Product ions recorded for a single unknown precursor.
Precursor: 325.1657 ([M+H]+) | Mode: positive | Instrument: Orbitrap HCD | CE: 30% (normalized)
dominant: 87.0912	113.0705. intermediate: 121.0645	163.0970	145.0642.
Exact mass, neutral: 324.1586. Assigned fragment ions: 113.0705 C5H9N2O+; 87.0912 C4H11N2+. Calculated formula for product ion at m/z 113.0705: C5H9N2O+. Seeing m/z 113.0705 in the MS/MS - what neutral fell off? C13H12N2O. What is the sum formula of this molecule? C18H20N4O2. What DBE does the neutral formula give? 11. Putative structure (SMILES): O=C(Nc1ccccc1)N1CCN(C(=O)Nc2ccccc2)CC1. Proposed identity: 1,4-Piperazinedicarboxanilide.
